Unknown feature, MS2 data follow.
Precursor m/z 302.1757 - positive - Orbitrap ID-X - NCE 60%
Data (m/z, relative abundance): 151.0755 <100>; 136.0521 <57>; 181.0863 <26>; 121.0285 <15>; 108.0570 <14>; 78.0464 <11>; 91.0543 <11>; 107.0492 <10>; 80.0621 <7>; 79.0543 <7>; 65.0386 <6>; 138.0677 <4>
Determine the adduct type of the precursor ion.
[M+H]+
Exact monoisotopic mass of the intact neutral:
301.1678
Precursor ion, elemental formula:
C18H24NO3+
Which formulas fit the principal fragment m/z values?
181.0863 C10H13O3+, 151.0755 C9H11O2+, 136.0521 C8H8O2+, 121.0285 C7H5O2+, 108.0570 C7H8O+
Q: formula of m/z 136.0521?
C8H8O2+
What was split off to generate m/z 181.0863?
C8H11N
Which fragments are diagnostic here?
107.0492 = hydroxybenzyl; 91.0543 = benzyl/tropylium
State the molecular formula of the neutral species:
C18H23NO3
Double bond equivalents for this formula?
8
Which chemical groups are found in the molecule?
methoxy, secondary amine, benzene ring
Structure, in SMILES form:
COc1cc(OC)c(OC)cc1CNC(C)c1ccccc1
